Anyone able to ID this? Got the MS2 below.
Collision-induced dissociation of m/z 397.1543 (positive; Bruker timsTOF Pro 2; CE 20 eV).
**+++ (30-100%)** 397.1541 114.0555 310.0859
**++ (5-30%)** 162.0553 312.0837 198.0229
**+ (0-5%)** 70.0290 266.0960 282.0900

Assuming [M+H]+, what neutral mass results? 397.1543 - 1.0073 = 396.1470 Da.
Exam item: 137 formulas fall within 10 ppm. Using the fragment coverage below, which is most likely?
C15H18F2N8O3 +0.1 ppm, 96%
C17H24N4O5S +0.7 ppm, 97%
C25H20N2O3 -0.9 ppm, 97%
C19H21N6O2P +1.7 ppm, 97%
C20H20F4N2O2 +2.4 ppm, 96%
On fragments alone C17H24N4O5S and C25H20N2O3 are a draw. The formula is C17H24N4O5S (+0.7 ppm, RDBE 8).
Interpreting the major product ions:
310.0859 C13H16N3O4S+, loss of morpholine (C4H9NO)
198.0229 C8H8NO3S+, loss of C9H17N3O2
114.0555 C5H8NO2+, loss of C12H17N3O3S
70.0290 C3H4NO+, loss of C14H21N3O4S
Matched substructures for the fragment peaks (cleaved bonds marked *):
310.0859 *C(=O)N1CCN(S(=O)(=O)c2ccc(NC(C)=O)cc2)CC1
198.0229 *S(=O)(=O)c1ccc(NC(C)=O)cc1
114.0555 *C(=O)N1CCOCC1
The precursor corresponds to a C17H24N4O5S species with structure S(=O)(=O)(c1ccc(NC(C)=O)cc1)N1CCN(C(=O)N2CCOCC2)CC1.
Closely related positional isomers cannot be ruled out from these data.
